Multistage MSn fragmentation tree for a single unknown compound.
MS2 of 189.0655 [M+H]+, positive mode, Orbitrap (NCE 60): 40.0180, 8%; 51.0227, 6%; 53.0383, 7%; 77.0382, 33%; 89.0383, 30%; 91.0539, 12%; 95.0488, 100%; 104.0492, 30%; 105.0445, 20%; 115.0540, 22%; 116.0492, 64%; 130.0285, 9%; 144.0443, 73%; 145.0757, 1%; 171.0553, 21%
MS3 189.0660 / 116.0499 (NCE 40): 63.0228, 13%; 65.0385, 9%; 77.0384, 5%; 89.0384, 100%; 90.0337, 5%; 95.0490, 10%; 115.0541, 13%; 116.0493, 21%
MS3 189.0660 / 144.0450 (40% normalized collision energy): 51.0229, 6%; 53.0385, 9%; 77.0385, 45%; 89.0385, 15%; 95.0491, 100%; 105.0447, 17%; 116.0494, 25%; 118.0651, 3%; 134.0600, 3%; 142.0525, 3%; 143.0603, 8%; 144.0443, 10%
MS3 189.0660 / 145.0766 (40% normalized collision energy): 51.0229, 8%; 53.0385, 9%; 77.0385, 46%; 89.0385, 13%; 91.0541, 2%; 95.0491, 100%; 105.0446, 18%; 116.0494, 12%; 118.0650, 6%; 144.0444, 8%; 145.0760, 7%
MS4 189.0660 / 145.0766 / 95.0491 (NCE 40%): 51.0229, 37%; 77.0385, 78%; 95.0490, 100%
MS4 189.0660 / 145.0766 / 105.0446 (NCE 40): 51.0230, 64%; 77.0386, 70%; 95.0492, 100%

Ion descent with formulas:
C10H9N2O2+, minus CH3NO gives C9H6NO+
C10H9N2O2+, minus CO2 gives C9H9N2+, minus C3H4 gives C6H5N2+
Formula:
C10H8N2O2
In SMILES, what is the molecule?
O=C(O)c1cn[nH]c1-c1ccccc1
